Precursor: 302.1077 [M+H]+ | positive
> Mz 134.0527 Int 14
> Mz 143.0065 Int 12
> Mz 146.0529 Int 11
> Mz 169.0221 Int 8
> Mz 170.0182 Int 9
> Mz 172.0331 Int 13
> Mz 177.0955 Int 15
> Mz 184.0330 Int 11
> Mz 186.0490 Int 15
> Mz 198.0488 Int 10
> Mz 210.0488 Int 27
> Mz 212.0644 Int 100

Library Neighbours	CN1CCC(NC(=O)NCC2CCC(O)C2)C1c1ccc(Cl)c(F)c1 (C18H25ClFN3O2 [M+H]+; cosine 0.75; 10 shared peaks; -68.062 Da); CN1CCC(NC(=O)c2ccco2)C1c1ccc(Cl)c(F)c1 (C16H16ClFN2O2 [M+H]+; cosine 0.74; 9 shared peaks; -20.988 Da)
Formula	C13H17ClFN3O2
Fragments	212.0644 C11H12ClFN+; 210.0488 C11H10ClFN+; 186.0490 C9H10ClFN+; 184.0330 C9H8ClFN+; 177.0955 C11H12FN+; 172.0331 C8H8ClFN+; 143.0065 C7H5ClF+; 134.0527 C9H7F+
Groups	tertiary amine, urea, benzene ring, pyrrolidine, aryl fluoride, aryl chloride
Smiles	O=C(NOC)NC1CCN(C)C1c1ccc(Cl)c(F)c1
Instrument	Bruker timsTOF Pro 2
Collision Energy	40 eV
Ccs	169.2
